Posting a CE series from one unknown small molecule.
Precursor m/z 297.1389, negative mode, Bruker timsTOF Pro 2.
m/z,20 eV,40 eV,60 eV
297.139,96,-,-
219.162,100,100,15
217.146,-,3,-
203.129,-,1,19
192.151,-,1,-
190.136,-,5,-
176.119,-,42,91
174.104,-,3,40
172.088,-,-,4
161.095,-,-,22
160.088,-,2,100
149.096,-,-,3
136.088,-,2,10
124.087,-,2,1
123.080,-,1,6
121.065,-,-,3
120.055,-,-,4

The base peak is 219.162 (C12H19N4-) when the collision energy is low and 160.088 (C9H10N3-) when it is high.
Fragmented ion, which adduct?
[M-H]-
Top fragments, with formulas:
219.162 C12H19N4-; 203.129 C11H15N4-; 176.119 C10H14N3-; 174.104 C10H12N3-; 160.088 C9H10N3-
What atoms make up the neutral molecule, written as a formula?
C13H22N4O2S
SMILES:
CC(C)c1n[nH]c(C2CN(S(C)(=O)=O)CC2C2CC2)n1
